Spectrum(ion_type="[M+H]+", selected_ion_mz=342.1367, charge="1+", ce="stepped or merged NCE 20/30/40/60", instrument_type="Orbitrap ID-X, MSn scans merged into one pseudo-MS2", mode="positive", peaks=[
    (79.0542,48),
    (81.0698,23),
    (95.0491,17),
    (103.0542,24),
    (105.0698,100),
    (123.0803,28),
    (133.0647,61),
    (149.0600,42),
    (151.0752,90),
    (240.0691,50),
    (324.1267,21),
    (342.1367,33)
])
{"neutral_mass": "341.1297", "precursor_ion": "C16H24NO5S+", "fragments": "240.0691 C11H14NO3S+, 151.0752 C9H11O2+, 149.0600 C9H9O2+, 133.0647 C9H9O+, 123.0803 C8H11O+, 105.0698 C8H9+, 103.0542 C8H7+, 79.0542 C6H7+", "formula": "C16H23NO5S", "rdbe": "6", "groups": "carboxylic acid; sulfonamide; benzene ring", "smiles": "Cc1cc(C(=O)O)cc(S(=O)(=O)N(C)CC2CCCOC2)c1C"}
